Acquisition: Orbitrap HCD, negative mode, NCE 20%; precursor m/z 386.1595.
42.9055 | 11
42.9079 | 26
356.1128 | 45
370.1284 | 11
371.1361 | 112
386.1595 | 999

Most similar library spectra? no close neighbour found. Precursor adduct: [M-H]-. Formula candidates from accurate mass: C10H27ClN9O3P (+1.2 ppm), C13H29N3O8S (-2.0 ppm), C21H25NO6 (-3.6 ppm); 41 CHNOPSFCl formulas within 5 ppm. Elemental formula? C21H25NO6. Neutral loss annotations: CH3 (a methyl radical) to 371.1361. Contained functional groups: ester; amide; methoxy; benzene ring. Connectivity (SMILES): CC(C)COC(=O)c1ccc(NC(=O)c2cc(OC)c(OC)c(OC)c2)cc1.
